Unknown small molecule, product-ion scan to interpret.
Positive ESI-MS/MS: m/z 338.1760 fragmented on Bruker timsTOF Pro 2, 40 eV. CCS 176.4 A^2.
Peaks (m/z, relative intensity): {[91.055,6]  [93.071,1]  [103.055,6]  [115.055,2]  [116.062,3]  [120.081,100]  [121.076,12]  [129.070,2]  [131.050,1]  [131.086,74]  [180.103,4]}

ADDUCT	[M+H]+
FORMULA	C21H23NO3
SMILES	COC(=O)C(Cc1ccccc1)NC(=O)Cc1ccc2c(c1)CCC2
